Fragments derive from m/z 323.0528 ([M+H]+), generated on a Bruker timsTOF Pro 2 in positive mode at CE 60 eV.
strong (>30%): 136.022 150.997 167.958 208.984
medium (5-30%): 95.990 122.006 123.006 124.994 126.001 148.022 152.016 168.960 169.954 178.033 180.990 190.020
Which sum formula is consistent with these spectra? C14H14N2O3S2
Predicted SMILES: C=CCn1c(SC2CC(C)OC2=O)nc2ccsc2c1=O
Structure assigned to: 2-[(5-methyl-2-oxooxolan-3-yl)sulfanyl]-3-(prop-2-en-1-yl)-3H,4H-thieno[3,2-d]pyrimidin-4-one
